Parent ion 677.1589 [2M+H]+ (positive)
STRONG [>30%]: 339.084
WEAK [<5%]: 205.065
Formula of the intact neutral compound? C15H18N2O3S2. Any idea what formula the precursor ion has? C30H37N4O6S4+. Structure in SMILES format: CN1CCC(CNS(=O)(=O)c2cc3ccccc3s2)CC1=O. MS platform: Bruker timsTOF Pro 2. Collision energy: 40 eV. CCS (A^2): 253.1.
